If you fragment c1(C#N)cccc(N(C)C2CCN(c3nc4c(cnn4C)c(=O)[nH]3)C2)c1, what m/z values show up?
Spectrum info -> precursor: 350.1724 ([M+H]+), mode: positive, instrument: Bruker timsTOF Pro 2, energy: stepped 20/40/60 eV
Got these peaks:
Tall (above 30% of base peak): [149.0462 [C6H5N4O+], 218.1042 [C10H12N5O+], 350.1733 [C18H20N7O+]]
Medium (5-30%): [70.0658 [C4H8N+], 124.0510, 178.0730 [C7H8N5O+], 190.0729 [C8H8N5O+]]
Short (below 5%): [157.0761 [C10H9N2+]]
CCS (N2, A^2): 176.2
